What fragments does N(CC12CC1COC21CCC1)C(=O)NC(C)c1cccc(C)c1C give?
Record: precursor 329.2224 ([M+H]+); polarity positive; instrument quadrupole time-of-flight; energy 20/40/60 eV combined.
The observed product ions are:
- Large [> 30 %]: 133.102 [C10H13+] 91.055 [C7H7+]
- Medium [5–30 %]: 136.113 [C9H14N+] 105.071 [C8H9+] 329.223 [C20H29N2O2+] 119.086 [C9H11+] 197.129 [C10H17N2O2+] 131.086 [C10H11+]
CCS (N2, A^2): 180.7
